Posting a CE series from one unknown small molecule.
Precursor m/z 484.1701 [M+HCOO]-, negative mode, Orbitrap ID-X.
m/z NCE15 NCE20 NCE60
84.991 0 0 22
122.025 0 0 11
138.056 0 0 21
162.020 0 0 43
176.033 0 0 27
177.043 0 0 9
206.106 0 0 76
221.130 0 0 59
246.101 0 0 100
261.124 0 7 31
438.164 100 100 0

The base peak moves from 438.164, C21H23F3N3O4-, at the lowest energy to 246.101, C13H14N2O3-, at the highest.
1. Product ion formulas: 438.164 C21H23F3N3O4-; 261.124 C14H17N2O3-; 246.101 C13H14N2O3-; 221.130 C12H17N2O2-; 206.106 C11H14N2O2-; 176.033 C7H5F3NO-; 162.020 C8H4NO3-; 138.056 C7H8NO2-
2. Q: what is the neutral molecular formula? C21H24F3N3O4
3. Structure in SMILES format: COc1cn(CC(=O)Nc2ccc(OC(F)(F)F)cc2)c(CN2CCCCC2)cc1=O
